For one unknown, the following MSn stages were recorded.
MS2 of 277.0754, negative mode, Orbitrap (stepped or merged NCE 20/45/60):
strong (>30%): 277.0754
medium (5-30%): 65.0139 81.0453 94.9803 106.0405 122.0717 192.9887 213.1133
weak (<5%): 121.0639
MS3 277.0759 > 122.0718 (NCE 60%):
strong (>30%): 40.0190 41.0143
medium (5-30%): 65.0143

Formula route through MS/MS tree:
C12H13N4O2S- -(C6H5NO2S)-> C6H8N3-
1. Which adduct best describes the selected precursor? [M-H]-
2. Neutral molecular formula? C12H14N4O2S
3. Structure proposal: O=S(=O)(Nc1cc(C)nc(C)n1)c1ccc(N)cc1
4. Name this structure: Sulfisomidine
